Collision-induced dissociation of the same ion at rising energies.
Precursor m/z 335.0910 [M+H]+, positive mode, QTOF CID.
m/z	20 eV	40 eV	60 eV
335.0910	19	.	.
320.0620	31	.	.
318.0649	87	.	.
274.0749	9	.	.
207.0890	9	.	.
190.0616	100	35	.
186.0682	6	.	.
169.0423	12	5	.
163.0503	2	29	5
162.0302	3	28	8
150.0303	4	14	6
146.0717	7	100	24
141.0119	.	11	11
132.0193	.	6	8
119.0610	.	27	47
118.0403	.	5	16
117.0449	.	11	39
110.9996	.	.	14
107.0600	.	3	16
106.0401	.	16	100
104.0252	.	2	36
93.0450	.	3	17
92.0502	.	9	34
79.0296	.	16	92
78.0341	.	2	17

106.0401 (C5H4N3+) becomes the base peak at high energy, while 190.0616 (C9H8N3O2+) holds that role at low energy.
formula: C15H15ClN4O3
smiles: CC(CNC(=O)c1nccnc1C(N)=O)Oc1ccc(Cl)cc1
